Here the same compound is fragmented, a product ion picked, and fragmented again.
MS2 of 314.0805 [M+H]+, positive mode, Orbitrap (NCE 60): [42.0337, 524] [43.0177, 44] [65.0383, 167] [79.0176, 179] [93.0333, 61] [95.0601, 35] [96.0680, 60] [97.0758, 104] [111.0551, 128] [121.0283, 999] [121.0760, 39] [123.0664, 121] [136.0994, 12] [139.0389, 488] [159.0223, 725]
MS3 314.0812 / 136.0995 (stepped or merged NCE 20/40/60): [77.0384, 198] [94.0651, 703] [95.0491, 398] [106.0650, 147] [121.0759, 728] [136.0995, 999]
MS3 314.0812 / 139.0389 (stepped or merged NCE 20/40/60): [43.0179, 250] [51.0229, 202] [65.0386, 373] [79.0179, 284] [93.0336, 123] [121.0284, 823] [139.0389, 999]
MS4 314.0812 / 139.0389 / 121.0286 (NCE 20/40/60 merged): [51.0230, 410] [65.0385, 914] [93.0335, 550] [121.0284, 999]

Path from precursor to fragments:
C12H16N3O5S+, minus C5H9N3O2S gives C7H7O3+, minus H2O gives C7H5O2+
formula: C12H15N3O5S
smiles: Cc1n[nH]c(C)c1S(=O)(=O)NCc1cc(C(=O)O)c(C)o1
